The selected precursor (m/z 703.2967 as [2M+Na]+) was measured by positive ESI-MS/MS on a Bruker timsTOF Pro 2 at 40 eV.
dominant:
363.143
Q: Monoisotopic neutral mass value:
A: 340.1535
Q: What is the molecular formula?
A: C18H20N4O3
Q: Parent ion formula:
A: C36H40N8NaO6+
Q: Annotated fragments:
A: 363.143 C18H20N4NaO3+
